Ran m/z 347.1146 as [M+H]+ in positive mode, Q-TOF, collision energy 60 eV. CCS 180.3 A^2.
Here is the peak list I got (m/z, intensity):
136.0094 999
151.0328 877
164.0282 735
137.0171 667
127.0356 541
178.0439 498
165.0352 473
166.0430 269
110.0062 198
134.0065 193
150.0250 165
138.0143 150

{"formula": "C17H16F2N4S", "groups": "tertiary amine, aniline nitrogen, benzene ring, piperazine, thiophene, pyrimidine, aryl fluoride", "smiles": "c1ccc(CN2CCN(c3ncnc4ccsc34)CC2)c(F)c1F"}
